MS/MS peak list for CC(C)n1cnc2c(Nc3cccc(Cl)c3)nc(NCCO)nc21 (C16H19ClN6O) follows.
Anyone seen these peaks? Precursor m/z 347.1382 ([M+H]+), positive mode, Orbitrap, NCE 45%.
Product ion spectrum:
- Large (30-100%): 287.082 305.092
- Medium (5-30%): 244.039 245.060 270.055 288.066
